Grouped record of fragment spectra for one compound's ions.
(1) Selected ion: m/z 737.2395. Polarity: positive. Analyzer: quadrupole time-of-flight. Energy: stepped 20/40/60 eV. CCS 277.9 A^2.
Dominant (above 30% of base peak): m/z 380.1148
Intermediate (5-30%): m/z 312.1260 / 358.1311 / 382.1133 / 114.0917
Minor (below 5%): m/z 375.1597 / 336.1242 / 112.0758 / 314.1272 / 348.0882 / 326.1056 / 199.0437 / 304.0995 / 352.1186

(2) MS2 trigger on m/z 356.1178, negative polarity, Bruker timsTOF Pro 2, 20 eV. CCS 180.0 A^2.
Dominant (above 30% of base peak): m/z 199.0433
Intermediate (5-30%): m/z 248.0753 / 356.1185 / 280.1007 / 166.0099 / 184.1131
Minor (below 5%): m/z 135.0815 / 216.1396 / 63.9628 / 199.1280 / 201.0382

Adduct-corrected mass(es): 357.1251 from 737.2395 as [2M+Na]+, 357.1251 from 356.1178 as [M-H]-.
FORMULA: C16H23NO6S
FRAGMENTS: from the [2M+Na]+ precursor, 380.1148 C16H23NNaO6S+; 336.1242 C15H23NNaO4S+; 312.1260 C15H22NO4S+; 114.0917 C6H12NO+
SMILES: S(=O)(=O)(c1ccc(CCOC)cc1)N1CCCC1(COC)C(=O)O
